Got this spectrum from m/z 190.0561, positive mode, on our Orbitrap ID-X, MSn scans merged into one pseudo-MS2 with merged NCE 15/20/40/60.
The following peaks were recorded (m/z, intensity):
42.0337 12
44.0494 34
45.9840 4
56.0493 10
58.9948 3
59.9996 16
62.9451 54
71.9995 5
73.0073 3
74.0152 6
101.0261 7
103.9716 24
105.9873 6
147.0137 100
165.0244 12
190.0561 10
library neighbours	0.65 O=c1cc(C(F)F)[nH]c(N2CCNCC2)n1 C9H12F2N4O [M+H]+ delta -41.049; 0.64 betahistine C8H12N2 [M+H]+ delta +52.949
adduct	[M+H]+
neutral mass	189.0490
formula	C6H12N3PS
precursor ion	C6H13N3PS+
rdbe	3
smiles	S=P(N1CC1)(N1CC1)N1CC1
name	thiotepa
